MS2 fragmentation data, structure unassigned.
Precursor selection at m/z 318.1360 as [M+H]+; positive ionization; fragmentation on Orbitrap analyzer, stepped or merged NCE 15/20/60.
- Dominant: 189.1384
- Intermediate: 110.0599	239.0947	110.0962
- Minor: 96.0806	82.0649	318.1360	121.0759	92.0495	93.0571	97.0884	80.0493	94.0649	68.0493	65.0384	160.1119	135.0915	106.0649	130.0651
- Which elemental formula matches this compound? C17H20ClN3O
- What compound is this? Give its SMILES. Clc1cnccc1OCC1CCN(Cc2ccccn2)CC1
